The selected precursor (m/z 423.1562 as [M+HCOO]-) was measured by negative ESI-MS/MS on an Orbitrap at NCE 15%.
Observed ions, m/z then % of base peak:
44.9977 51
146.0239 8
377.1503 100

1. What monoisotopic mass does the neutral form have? 378.1580
2. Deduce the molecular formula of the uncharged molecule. C22H22N2O4
3. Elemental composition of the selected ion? C23H23N2O6-
4. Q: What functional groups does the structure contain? amide; imide; benzene ring
5. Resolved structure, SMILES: CC(C)(C(=O)NCc1cccc2c1CCOC2)N1C(=O)c2ccccc2C1=O
